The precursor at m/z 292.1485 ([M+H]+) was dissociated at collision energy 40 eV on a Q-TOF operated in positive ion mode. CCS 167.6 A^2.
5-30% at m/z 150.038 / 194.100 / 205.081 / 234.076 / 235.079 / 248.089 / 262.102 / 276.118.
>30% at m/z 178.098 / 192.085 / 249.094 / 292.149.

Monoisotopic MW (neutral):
291.1405
Precursor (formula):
C15H22N3OS+
What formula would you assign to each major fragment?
249.094 C12H15N3OS+; 248.089 C12H14N3OS+; 235.079 C11H13N3OS+
Composition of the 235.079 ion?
C11H13N3OS+
Loss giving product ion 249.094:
C3H7
Deduce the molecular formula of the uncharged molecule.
C15H21N3OS
In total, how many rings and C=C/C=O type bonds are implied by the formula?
7
Which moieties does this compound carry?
thiazole
Exam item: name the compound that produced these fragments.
5,6-diethyl-4-[4-(2-methylpropyl)-1,3-thiazol-2-yl]-2,3-dihydropyridazin-3-one
Please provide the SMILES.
CCc1n[nH]c(=O)c(-c2nc(CC(C)C)cs2)c1CC
